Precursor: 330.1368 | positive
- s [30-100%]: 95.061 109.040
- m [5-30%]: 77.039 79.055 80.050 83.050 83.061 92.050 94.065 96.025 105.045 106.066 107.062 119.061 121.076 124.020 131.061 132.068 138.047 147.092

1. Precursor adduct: [M+H]+
2. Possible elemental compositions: C18H20ClN3O (+0.1 ppm), C16H16FN5O2 (+2.2 ppm), C9H24N5O4PS (+2.6 ppm); 45 CHNOPSFCl formulas within 10 ppm
3. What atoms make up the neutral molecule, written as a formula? C16H16FN5O2
4. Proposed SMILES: n1cc(C2OCCCC2c2nnc(-c3ccncc3F)o2)cn1C
5. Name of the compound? 3-fluoro-4-{5-[(2R,3R)-2-(1-methyl-1H-pyrazol-4-yl)oxan-3-yl]-1,3,4-oxadiazol-2-yl}pyridine
6. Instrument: Bruker timsTOF Pro 2
7. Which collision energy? 60 eV
8. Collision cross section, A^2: 182.8
